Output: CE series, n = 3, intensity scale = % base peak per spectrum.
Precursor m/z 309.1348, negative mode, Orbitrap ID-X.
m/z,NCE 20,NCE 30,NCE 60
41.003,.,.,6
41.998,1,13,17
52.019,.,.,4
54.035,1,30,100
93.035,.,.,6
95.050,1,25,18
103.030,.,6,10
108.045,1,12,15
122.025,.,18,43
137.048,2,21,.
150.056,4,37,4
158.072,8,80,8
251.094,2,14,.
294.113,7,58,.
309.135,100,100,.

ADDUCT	[M-H]-
FRAGMENTS	294.113 C16H14N4O2-; 251.094 C14H11N4O-; 158.072 C9H8N3-; 150.056 C8H8NO2-; 137.048 C7H7NO2-; 122.025 C6H4NO2-; 108.045 C6H6NO-; 95.050 C6H7O-
FORMULA	C17H18N4O2
SMILES	Cc1cc(C(=O)NCc2cc(-c3ccncc3)nn2C)c(C)o1
